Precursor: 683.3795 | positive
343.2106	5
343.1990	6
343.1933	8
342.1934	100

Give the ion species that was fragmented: [2M+H]+
Suggest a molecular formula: C18H23N5O2
Key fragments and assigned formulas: 342.1934 C18H24N5O2+
MS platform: Bruker timsTOF Pro 2
Energy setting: 20 eV
